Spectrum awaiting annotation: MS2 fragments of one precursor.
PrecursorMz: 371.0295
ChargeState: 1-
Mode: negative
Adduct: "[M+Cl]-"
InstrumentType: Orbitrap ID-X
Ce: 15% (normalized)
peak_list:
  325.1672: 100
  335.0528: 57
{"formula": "C15H16N2O3S2", "smiles": "CNS(=O)(=O)c1csc(C(=O)N2CCc3cccc(C)c32)c1"}
